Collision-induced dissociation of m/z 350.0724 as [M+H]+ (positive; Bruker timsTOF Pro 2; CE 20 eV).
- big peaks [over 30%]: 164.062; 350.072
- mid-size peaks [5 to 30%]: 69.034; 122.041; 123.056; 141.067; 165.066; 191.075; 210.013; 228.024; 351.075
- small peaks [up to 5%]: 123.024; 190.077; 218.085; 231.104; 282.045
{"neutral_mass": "349.0645", "precursor_ion": "C14H13FN5O3S+", "fragments": "282.045 C10H9FN5O2S+; 228.024 C8H7FN3O2S+; 210.013 C8H5FN3OS+; 164.062 C8H7FN3+; 123.056 C6H7N2O+", "formula": "C14H12FN5O3S", "rdbe": "11", "groups": "benzene ring, aryl fluoride", "smiles": "c1(-c2nnc(S(=O)(=O)Cc3noc(C4CC4)n3)[nH]2)ccccc1F", "name": "5-cyclopropyl-3-({[5-(2-fluorophenyl)-4H-1,2,4-triazol-3-yl]sulfonyl}methyl)-1,2,4-oxadiazole"}
